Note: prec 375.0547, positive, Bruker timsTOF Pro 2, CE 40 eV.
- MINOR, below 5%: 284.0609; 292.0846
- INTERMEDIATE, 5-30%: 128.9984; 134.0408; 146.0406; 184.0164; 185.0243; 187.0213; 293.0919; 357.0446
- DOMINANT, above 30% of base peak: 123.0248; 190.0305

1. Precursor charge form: [M+H]+
2. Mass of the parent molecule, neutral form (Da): 374.0470
3. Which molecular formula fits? C18H12ClFN2O4
4. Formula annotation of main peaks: 190.0305 C10H5FNO2+, 184.0164 C8H7ClNO2+, 134.0408 C8H5FN+
5. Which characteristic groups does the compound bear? amide, benzene ring, aryl fluoride, aryl chloride
6. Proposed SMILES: O=C(Nc1cc2c(cc1Cl)OCCO2)c1cc(-c2ccccc2F)on1
7. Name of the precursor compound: N-(7-chloro-2,3-dihydro-1,4-benzodioxin-6-yl)-5-(2-fluorophenyl)-1,2-oxazole-3-carboxamide
